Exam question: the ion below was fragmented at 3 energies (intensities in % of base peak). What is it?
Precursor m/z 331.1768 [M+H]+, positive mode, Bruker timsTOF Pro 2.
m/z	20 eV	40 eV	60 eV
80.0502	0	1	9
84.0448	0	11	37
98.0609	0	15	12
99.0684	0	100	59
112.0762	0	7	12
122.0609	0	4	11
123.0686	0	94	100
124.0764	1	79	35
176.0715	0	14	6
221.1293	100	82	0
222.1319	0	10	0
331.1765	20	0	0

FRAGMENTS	221.1293 C12H17N2O2+, 176.0715 C10H10NO2+, 124.0764 C7H10NO+, 122.0609 C7H8NO+, 112.0762 C6H10NO+, 98.0609 C5H8NO+, 84.0448 C4H6NO+
FORMULA	C17H22N4O3
SMILES	COc1ccnc(CN2CCOC(C)C2c2nc(C3CC3)no2)c1
